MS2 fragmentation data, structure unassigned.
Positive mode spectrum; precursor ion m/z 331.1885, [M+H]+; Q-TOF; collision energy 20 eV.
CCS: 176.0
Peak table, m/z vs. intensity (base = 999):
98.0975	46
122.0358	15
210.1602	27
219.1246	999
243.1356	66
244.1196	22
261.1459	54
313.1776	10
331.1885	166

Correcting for [M+H]+, the parent compound comes out at 331.1885 - 1.0073 = 330.1812 Da.
formula_candidates=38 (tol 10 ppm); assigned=C16H22N6O2; error=+2.4 ppm; rdbe=9
Proposed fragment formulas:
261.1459 C12H17N6O+, loss of C4H6O
243.1356 C12H15N6+, loss of C4H8O2
219.1246 C11H15N4O+, loss of C5H8N2O
98.0975 C6H12N+, loss of C10H11N5O2
Annotated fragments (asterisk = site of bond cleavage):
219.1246 *C1CCCCCN1C(=O)c1nccnc1N
98.0975 *C1CCCCCN1*
The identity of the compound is CC(C)c1nc(C2CCCCCN2C(=O)c2nccnc2N)no1, formula C16H22N6O2.
